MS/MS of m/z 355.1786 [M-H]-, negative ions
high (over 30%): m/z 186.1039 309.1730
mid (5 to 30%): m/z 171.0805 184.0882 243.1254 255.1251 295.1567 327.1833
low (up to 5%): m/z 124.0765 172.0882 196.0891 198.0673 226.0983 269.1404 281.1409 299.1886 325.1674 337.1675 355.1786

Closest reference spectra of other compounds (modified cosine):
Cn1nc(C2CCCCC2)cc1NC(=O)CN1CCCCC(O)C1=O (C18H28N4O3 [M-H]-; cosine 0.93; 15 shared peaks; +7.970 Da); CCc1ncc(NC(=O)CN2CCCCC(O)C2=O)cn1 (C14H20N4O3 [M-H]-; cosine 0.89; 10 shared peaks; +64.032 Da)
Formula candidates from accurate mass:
C19H24N4O3 (+2.9 ppm), C11H28N6O5S (+4.7 ppm), C15H28F3N2O2P (+5.1 ppm), C16H26ClFN6 (-9.2 ppm); 50 CHNOPSFCl formulas within 10 ppm
Based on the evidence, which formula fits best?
C19H24N4O3
Main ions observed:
327.1833 C18H23N4O2-; 309.1730 C18H21N4O-; 295.1567 C17H19N4O-; 255.1251 C14H15N4O-; 243.1254 C13H15N4O-; 186.1039 C11H12N3-; 184.0882 C11H10N3-; 172.0882 C10H10N3-
What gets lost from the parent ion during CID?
CO (carbon monoxide) to 327.1833
Structural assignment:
Cc1ccccc1-c1cc(NC(=O)CN2CCCCC(O)C2=O)n(C)n1
Instrument:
Bruker timsTOF Pro 2
Collision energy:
40 eV
Collision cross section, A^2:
195.0
